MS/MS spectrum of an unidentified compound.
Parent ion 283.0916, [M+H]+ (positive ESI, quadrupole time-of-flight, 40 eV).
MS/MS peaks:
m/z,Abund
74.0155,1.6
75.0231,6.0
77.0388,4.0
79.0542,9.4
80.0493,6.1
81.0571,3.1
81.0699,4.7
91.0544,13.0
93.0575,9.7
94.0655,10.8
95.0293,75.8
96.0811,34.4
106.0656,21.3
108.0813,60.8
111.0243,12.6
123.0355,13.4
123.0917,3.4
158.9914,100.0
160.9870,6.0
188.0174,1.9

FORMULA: C13H15FN2O2S
SMILES: N#CCCN(CC1CC1)S(=O)(=O)c1ccccc1F
